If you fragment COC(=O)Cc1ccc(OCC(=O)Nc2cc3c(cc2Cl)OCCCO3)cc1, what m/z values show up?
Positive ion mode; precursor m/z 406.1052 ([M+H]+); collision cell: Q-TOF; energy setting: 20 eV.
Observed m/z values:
(119.0493,14),(179.0710,87),(200.0482,12),(212.0479,100),(346.0844,59),(406.1053,67)
Collision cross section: 203.1
